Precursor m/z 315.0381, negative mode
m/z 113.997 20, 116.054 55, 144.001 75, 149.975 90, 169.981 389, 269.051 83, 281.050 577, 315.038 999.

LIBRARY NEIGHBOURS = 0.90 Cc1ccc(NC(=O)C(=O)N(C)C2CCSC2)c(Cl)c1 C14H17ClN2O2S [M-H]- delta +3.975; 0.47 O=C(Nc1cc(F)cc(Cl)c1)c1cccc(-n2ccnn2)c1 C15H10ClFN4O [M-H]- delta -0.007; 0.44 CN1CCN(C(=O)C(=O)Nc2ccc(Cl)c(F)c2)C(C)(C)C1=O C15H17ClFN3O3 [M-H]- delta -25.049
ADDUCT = [M-H]-
CANDIDATE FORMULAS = C10H9FN4O7 (-0.5 ppm), C13H14ClFN2O2S (+1.7 ppm), C14H12F3O3P (-7.1 ppm); 80 CHNOPSFCl formulas within 10 ppm
FORMULA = C13H14ClFN2O2S
RDBE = 7
SMILES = CN(C(=O)C(=O)Nc1ccc(F)cc1Cl)C1CCSC1
INSTRUMENT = Bruker timsTOF Pro 2
COLLISION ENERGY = 20/40/60 eV combined
CCS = 169.8
